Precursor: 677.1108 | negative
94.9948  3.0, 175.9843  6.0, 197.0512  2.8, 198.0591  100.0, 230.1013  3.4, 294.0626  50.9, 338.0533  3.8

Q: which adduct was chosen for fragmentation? [2M-H]-
Top-ranked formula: C15H17NO4S2
Tentative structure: Cc1ccc(S(=O)(=O)NCCc2ccc(CC(=O)O)cc2)s1
Instrument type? Bruker timsTOF Pro 2
Collision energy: 40 eV
Collision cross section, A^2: 241.3
